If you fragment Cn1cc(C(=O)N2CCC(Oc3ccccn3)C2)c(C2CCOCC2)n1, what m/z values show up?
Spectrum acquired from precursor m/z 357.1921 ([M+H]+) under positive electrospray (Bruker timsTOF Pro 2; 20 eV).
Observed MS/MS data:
- high: 357.1928 [C19H25N4O3+], 193.0981 [C10H13N2O2+]
- mid: 262.1557 [C14H20N3O2+], 165.1029 [C9H13N2O+], 147.0927 [C9H11N2+]
- low: 191.0825 [C10H11N2O2+], 175.0874 [C10H11N2O+]
